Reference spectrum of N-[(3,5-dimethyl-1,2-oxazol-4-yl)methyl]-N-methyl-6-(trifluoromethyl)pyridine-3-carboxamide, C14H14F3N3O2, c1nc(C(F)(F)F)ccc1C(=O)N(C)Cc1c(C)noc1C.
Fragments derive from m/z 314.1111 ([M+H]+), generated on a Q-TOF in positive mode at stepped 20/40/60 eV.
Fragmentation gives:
Mz = [314.112, 187.048, 146.022, 174.017, 110.060, 205.059, 271.070, 68.050, 82.065, 126.015, 157.058, 217.059, 96.025, 229.059, 128.031, 139.087]
relInt = [1.00, 0.38, 0.38, 0.32, 0.28, 0.17, 0.11, 0.11, 0.09, 0.09, 0.06, 0.06, 0.06, 0.06, 0.06, 0.06]
ann = ["C14H15F3N3O2+", "C8H6F3N2+", "C6H3F3N+", "C7H3F3NO+", "C6H8NO+", "C8H8F3N2O+", "", "C4H6N+", "C5H8N+", "C6H2F2N+", "", "C9H8F3N2O+", "", "", "C6H4F2N+", "C7H11N2O+"]
CCS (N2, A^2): 172.7
